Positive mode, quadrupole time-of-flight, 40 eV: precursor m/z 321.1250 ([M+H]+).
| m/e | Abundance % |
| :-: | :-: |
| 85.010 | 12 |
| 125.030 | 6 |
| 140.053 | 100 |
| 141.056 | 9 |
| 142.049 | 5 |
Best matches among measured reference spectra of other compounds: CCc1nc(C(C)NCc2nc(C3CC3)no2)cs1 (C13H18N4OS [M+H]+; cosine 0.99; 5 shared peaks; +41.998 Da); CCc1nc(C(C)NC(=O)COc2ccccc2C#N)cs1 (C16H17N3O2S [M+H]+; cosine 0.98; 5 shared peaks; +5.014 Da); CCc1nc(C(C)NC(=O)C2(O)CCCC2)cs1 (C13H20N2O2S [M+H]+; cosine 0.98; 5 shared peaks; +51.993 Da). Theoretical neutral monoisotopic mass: 320.1170. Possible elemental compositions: C8H19ClF2N6O3 (+0.6 ppm), C9H14F6N6 (-2.2 ppm), C14H19F3N2OS (+2.2 ppm); 58 CHNOPSFCl formulas within 10 ppm. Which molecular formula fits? C14H19F3N2OS. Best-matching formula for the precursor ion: C14H20F3N2OS+. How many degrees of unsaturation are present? 5. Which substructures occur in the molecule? amide, thiazole, trifluoromethyl. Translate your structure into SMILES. CCc1nc(C(C)NC(=O)C2(C(F)(F)F)CCCC2)cs1.
